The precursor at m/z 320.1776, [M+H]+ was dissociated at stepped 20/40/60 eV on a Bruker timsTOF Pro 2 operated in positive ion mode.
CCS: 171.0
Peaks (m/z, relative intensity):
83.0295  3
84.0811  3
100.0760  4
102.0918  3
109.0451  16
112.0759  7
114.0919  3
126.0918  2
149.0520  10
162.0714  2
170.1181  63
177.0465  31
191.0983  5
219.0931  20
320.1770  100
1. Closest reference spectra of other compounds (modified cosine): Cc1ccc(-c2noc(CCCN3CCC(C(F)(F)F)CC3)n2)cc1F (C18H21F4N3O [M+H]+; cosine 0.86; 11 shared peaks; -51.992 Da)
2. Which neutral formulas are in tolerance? C10H22FN9S (+0.1 ppm), C17H22FN3O2 (+2.3 ppm), C12H23ClFN7 (+4.9 ppm), C12H20F3N7 (-9.1 ppm), C15H21F4N3 (+9.9 ppm); 23 CHNOPSFCl formulas within 10 ppm
3. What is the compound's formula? C17H22FN3O2
4. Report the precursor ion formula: C17H23FN3O2+
5. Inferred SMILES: Cc1ccc(-c2noc(CCCN3CCOC(C)C3)n2)cc1F
